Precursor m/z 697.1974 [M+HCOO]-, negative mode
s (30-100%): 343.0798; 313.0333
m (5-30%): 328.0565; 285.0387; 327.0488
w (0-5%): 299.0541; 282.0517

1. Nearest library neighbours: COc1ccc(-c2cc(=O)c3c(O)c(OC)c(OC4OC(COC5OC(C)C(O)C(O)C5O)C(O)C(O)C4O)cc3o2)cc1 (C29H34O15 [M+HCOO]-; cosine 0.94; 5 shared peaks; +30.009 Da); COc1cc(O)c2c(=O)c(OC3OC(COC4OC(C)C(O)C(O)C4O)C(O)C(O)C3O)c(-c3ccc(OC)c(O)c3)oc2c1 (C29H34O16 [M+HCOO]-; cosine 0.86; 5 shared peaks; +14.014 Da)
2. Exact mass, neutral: 652.2003
3. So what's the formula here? C30H36O16
4. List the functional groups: phenol; alcohol; methoxy; glycoside; benzene ring
5. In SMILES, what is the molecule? COc1cc(-c2cc(=O)c3c(O)cc(OC4OC(COC5OC(C)C(O)C(O)C5O)C(O)C(O)C4O)cc3o2)cc(OC)c1OC
6. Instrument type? Orbitrap ID-X
7. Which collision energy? NCE 15/20/60 merged
